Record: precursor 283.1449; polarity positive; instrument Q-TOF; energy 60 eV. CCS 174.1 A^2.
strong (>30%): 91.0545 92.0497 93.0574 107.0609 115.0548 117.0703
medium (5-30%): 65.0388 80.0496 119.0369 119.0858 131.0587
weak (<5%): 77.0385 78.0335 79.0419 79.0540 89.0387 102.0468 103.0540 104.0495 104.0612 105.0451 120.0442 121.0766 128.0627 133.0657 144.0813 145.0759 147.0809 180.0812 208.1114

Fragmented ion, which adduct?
[M+H]+
What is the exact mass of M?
282.1368
What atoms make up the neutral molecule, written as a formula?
C17H18N2O2
Structural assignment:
c1cccnc1CNC(=O)COc1ccc2c(c1)CCC2
